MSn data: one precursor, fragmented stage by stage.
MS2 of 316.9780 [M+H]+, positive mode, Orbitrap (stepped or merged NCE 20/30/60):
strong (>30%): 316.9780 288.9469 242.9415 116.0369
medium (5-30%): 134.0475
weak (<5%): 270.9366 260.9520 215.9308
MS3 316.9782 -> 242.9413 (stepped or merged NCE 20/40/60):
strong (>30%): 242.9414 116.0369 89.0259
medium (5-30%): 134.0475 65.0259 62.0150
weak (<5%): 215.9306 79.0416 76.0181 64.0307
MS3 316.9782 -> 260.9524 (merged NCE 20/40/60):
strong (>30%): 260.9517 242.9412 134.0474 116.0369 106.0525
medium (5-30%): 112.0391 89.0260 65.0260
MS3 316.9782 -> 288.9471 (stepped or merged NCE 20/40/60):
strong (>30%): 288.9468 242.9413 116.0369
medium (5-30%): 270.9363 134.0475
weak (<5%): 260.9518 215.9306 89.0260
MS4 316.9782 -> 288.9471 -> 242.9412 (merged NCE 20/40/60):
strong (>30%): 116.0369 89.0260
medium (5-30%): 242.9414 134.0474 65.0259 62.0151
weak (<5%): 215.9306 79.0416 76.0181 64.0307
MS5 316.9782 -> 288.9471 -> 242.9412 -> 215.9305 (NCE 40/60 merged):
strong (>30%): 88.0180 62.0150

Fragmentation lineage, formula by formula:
C10H10IN2O2+ -(C3H6O2)-> C7H4IN2+
C10H10IN2O2+ -(C3H4O)-> C7H6IN2O+
C10H10IN2O2+ -(C2H4)-> C8H6IN2O2+ -(CH2O2)-> C7H4IN2+ -(CHN)-> C6H3IN+
1. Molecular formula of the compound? C10H9IN2O2
2. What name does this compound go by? ethyl 3-iodoimidazo[1,2-a]pyridine-8-carboxylate
3. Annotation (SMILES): CCOC(=O)c1cccn2c(I)cnc12
